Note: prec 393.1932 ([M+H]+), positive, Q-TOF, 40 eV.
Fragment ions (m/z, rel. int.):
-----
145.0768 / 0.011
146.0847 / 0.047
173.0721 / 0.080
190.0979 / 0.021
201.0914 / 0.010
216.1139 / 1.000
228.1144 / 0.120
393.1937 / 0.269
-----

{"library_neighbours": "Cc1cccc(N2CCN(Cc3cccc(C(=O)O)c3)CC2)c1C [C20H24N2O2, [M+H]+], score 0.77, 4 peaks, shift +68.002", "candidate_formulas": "C15H29F4N2O3P (+1.9 ppm), C22H24N4O3 (+2.8 ppm), C17H33ClN4S2 (+6.1 ppm), C20H34Cl2O3 (-6.6 ppm); 87 CHNOPSFCl formulas within 10 ppm", "formula": "C22H24N4O3", "fragments": "228.1144 C13H14N3O+; 216.1139 C12H14N3O+; 173.0721 C10H9N2O+; 146.0847 C9H10N2+", "name": "N-{1-[(4-methoxyphenyl)methyl]-2-oxopyrrolidin-3-yl}-1,2-dimethyl-1H-1,3-benzodiazole-6-carboxamide", "smiles": "COc1ccc(CN2CCC(NC(=O)c3ccc4nc(C)n(C)c4c3)C2=O)cc1"}
